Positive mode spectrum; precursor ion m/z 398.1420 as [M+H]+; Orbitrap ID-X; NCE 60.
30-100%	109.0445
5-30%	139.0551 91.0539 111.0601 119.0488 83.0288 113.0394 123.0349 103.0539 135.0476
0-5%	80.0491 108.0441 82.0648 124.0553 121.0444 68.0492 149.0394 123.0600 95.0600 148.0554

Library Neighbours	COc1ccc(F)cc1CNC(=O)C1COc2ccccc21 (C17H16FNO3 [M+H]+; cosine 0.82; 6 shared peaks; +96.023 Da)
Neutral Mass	397.1350
Formula	C20H17F2N5O2
Precursor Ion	C20H18F2N5O2+
Fragments	139.0551 C8H8FO+; 119.0488 C8H7O+; 113.0394 C6H6FO+; 111.0601 C7H8F+; 109.0445 C7H6F+; 103.0539 C8H7+; 91.0539 C7H7+; 83.0288 C5H4F+
Diagnostic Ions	109.0445 = fluorobenzyl, 91.0539 = benzyl/tropylium
Smiles	Cc1c(-c2nc(Cc3cccc(F)c3)no2)nnn1CCOc1ccc(F)cc1
